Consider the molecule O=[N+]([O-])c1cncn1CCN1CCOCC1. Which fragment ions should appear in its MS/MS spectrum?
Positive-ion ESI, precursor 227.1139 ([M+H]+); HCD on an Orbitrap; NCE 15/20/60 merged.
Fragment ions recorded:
[42.0339] 0.11 C2H4N+ / [70.0652] 0.19 C4H8N+ / [84.0809] 0.05 C5H10N+ / [100.0757] 0.03 C5H10NO+ / [114.0910] 1.00 C6H12NO+ / [227.1136] 0.03 C9H15N4O3+
